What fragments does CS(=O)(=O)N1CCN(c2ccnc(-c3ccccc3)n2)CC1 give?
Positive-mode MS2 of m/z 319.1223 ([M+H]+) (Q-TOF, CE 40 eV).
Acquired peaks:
156.069 : 44%, 170.085 : 6%, 171.085 : 4%, 172.088 : 7%, 184.088 : 24%, 185.096 : 100%, 196.087 : 2%, 197.098 : 4%, 198.104 : 47%, 211.100 : 6%
212.119 : 39%, 225.114 : 2%, 239.130 : 30%, 241.145 : 3%, 319.123 : 28%
